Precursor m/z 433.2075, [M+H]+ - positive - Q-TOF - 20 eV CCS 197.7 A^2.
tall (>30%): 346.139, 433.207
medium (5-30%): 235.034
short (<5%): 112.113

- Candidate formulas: C22H29FN4O2S (+1.6 ppm), C20H36Cl2F2O3 (-1.7 ppm), C17H38ClN2O4PS (+5.5 ppm); 149 CHNOPSFCl formulas within 10 ppm
- Deduce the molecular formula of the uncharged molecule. C22H29FN4O2S
- Product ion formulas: 346.139 C18H21FN3OS+, 235.034 C11H8FN2OS+, 112.113 C7H14N+
- Give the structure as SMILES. O=C(CSc1ncc(-c2ccc(F)cc2)[nH]1)NCC1(N2CCOCC2)CCCCC1
